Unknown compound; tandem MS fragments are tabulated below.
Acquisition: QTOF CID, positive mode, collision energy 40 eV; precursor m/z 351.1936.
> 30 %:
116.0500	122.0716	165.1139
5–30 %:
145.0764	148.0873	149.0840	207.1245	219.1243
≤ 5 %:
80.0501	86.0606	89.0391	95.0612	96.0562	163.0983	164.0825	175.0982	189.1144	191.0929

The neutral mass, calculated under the [M+H]+ assumption, is 351.1936 - 1.0073 = 350.1863 Da.
41 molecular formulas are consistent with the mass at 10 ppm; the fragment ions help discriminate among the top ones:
C16H23FN6O2 -0.9 ppm, 100%
C19H22N6O +2.3 ppm, 100%
C17H27N4O2P -2.4 ppm, 100%
C18H27ClN4O -2.9 ppm, 100%
C16H26N6OS -7.3 ppm, 100%
Equal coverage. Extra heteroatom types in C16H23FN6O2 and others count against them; C19H22N6O stands (+2.3 ppm, RDBE 12).
Going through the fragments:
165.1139 C8H13N4+, loss of C11H10N2O
148.0873 C8H10N3+, loss of C11H13N3O
145.0764 C9H9N2+, loss of C10H14N4O
122.0716 C6H8N3+, loss of C13H15N3O
116.0500 C8H6N+, loss of C11H17N5O
Substructure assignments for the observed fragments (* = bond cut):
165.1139 *N1CCN(c2ncccn2)CC1
148.0873 *CCN(CC*)c1ncccn1
145.0764 *CNCc1ccc(C#N)cc1
116.0500 *Cc1ccc(C#N)cc1
Output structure c1cc(CNCCC(=O)N2CCN(c3ncccn3)CC2)ccc1C#N, formula C19H22N6O.
